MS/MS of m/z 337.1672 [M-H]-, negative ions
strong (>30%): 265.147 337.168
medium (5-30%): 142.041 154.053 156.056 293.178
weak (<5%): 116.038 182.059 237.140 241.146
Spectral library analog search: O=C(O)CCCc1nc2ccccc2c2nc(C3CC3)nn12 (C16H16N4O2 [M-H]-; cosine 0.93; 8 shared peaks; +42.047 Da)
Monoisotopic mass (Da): 338.1743
Formulas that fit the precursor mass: C19H22N4O2 (+0.6 ppm), C16H31FO2S2 (-1.4 ppm), C16H23FN4O3 (-2.8 ppm), C14H23ClN8 (+3.1 ppm), C15H30O6S (-5.4 ppm); 37 CHNOPSFCl formulas within 10 ppm
Best-fit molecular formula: C19H22N4O2
Ring/double-bond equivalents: 11
Candidate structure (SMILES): O=C(O)CCCc1nc2ccccc2c2nc(C3CCCCC3)nn12
MS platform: Bruker timsTOF Pro 2
CE: 20/40/60 eV combined
Collision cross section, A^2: 190.3
